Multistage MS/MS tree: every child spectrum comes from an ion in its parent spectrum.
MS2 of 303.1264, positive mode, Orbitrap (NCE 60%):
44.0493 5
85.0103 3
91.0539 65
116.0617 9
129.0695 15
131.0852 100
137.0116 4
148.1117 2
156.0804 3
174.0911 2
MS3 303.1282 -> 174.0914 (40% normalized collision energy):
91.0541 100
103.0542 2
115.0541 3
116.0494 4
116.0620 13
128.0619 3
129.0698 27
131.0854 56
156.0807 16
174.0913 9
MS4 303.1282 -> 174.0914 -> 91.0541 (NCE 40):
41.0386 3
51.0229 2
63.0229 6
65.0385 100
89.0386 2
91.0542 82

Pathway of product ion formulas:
C15H19N4OS+ -(C4H7N3S)-> C11H12NO+ -(C4H5NO)-> C7H7+
ADDUCT: [M+H]+
FORMULA: C15H18N4OS
SMILES: CC(NC(=O)N1Cc2ccccc2CC1C)c1csnn1
